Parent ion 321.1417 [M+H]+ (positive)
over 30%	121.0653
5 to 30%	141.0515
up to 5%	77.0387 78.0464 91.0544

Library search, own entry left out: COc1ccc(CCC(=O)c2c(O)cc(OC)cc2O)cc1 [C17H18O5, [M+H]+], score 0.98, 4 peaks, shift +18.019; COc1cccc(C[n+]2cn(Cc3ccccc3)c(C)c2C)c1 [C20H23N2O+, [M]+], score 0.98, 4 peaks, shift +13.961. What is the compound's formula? C17H18F2N2O2. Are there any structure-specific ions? 121.0653 = methoxybenzyl, 91.0544 = benzyl/tropylium, 77.0387 = phenyl. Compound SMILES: COc1ccc(CNC(=O)NC(C)c2ccc(F)cc2F)cc1. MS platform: Bruker timsTOF Pro 2. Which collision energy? 40 eV. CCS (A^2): 172.0.
